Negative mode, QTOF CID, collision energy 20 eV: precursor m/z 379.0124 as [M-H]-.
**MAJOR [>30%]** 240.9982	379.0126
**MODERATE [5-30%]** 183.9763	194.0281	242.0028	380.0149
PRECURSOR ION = C16H16BrN2O2S-
FORMULA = C16H17BrN2O2S
NAME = N-{[(4-bromo-2-methylphenyl)carbamoyl]methyl}-3-(thiophen-3-yl)propanamide
SMILES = Cc1cc(Br)ccc1NC(=O)CNC(=O)CCc1ccsc1
